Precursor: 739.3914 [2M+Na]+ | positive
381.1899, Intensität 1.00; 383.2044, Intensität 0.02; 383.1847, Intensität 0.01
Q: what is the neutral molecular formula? C19H26N4O3
RDBE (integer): 9
Which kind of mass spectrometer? Bruker timsTOF Pro 2
Collision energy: 40 eV
Collision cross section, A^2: 257.6
